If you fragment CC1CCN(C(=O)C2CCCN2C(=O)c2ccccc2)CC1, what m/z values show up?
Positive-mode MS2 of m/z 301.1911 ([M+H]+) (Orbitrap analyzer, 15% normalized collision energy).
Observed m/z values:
intense, over 30%: 174.0911,202.0860
moderate, 5 to 30%: 105.0334
